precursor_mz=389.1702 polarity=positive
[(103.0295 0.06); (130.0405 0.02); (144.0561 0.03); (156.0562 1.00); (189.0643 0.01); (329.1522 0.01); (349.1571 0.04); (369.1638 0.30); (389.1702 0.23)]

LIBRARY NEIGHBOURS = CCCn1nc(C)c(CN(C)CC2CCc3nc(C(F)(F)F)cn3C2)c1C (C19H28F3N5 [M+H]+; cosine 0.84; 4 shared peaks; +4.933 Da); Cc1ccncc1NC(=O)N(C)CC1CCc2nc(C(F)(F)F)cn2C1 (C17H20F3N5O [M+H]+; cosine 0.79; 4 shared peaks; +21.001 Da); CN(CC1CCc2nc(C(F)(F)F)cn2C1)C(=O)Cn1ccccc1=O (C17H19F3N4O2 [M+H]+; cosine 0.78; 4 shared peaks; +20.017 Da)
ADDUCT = [M+H]+
NEUTRAL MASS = 388.1623
CANDIDATE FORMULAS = C19H19F3N6 (+1.5 ppm), C14H25F4N4O2P (-5.7 ppm), C14H30FN2O5PS (+8.3 ppm), C10H29N8O2PS2 (+9.5 ppm); 112 CHNOPSFCl formulas within 10 ppm
FORMULA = C19H19F3N6
FRAGMENTS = 369.1638 C19H19F2N6+; 349.1571 C19H18FN6+; 156.0562 C9H6N3+
GROUPS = tertiary amine; nitrile; pyridine; imidazole; trifluoromethyl
SMILES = CN(Cc1cnc2ccc(C#N)cn12)CC1CCc2nc(C(F)(F)F)cn2C1
INSTRUMENT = Bruker timsTOF Pro 2
COLLISION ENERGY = stepped 20/40/60 eV
CCS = 180.2
